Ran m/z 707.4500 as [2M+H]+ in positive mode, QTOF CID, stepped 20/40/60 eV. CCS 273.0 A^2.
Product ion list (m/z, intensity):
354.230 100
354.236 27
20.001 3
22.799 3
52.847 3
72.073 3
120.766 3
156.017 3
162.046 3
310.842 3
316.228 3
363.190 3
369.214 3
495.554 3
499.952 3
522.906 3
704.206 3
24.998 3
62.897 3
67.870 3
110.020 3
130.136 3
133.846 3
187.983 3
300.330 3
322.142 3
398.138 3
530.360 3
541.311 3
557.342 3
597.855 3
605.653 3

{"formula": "C20H27N5O", "fragments": "354.230 C20H28N5O+", "smiles": "CCN1CCOC(CNCc2cccc3[nH]ccc23)C1c1cnn(C)c1"}
